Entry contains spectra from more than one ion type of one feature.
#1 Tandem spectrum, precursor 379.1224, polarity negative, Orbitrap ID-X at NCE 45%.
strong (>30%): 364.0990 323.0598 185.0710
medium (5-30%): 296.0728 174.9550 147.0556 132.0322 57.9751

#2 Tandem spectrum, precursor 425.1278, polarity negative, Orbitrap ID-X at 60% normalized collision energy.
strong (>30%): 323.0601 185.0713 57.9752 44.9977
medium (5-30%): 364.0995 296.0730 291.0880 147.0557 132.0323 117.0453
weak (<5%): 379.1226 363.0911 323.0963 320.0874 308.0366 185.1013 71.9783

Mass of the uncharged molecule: 380.1297 from 379.1224 as [M-H]-; 380.1296 from 425.1278 as [M+HCOO]-.
1. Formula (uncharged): C20H20N4O2S
2. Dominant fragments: from the [M-H]- precursor, 364.0990 C19H16N4O2S-, 323.0598 C16H11N4O2S-
3. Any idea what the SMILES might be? C1CC1C(=O)Nc1ccc(-c2nnc(N(C)c3ccc(OC)cc3)s2)cc1
